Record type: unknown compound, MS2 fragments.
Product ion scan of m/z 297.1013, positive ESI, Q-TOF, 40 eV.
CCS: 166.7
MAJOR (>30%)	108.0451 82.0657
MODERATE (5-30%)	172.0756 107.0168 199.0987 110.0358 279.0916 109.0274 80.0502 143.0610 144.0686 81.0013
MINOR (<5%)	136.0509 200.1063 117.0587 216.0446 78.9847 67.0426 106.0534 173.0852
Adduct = [M+H]+
Formula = C12H16N4O3S
Smiles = Cn1cccc1C(=O)Nc1ccn(CCS(C)(=O)=O)n1
